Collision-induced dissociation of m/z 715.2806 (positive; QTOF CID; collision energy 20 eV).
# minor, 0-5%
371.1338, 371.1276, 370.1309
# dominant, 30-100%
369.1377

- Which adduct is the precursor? [2M+Na]+
- State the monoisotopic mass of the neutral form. 346.1463
- Best-fit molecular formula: C17H22N4O2S
